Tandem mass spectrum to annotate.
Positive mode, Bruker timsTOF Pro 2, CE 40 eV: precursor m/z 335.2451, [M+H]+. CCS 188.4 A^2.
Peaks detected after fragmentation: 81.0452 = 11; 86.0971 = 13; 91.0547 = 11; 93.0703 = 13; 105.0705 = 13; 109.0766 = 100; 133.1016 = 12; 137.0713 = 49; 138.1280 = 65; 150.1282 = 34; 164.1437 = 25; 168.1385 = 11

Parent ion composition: C18H31N4O2+. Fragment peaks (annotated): 138.1280 C9H16N+, 137.0713 C7H9N2O+, 109.0766 C6H9N2+. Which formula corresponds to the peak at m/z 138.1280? C9H16N+. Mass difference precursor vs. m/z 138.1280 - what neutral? C9H15N3O2. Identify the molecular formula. C18H30N4O2. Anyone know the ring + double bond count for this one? 6. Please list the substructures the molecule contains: amide, alcohol, tertiary amine, pyrazole. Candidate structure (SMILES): CCn1ccc(CC(=O)NC2CC3(CC2O)CN(C)C3C(C)C)n1.
